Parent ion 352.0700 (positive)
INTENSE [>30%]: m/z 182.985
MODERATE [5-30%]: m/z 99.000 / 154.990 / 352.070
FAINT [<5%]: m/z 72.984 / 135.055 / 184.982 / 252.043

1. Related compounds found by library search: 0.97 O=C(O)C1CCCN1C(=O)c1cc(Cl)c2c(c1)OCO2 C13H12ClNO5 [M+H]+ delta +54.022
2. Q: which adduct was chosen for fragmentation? [M+H]+
3. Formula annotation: C15H14ClN3O5
4. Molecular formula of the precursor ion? C15H15ClN3O5+
5. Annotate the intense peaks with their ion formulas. 182.985 C8H4ClO3+, 154.990 C7H4ClO2+, 99.000 C5H4Cl+
6. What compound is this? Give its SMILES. O=C(NC1COCC1Oc1cn[nH]c1)c1cc(Cl)c2c(c1)OCO2
7. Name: 7-chloro-N-[(3S,4S)-4-(1H-pyrazol-4-yloxy)oxolan-3-yl]-1,3-dioxaindane-5-carboxamide
8. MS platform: Bruker timsTOF Pro 2
9. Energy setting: 20/40/60 eV combined
10. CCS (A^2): 175.3
